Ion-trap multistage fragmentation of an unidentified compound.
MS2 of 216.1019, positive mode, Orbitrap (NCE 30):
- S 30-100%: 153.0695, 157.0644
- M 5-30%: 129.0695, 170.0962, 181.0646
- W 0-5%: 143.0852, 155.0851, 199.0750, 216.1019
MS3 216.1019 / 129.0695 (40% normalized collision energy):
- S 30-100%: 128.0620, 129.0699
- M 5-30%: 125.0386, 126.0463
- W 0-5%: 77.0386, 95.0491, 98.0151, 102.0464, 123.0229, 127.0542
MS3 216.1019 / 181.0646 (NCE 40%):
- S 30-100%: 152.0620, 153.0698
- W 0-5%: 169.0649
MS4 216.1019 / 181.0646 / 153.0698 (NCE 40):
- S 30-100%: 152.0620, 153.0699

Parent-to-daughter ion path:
C13H14NO2+, minus C3H5NO2 gives C10H9+
C13H14NO2+, minus H5NO gives C13H9O+, minus CO gives C12H9+
ADDUCT: [M+H]+
FORMULA: C13H13NO2
SMILES: NC(Cc1cccc2ccccc12)C(=O)O
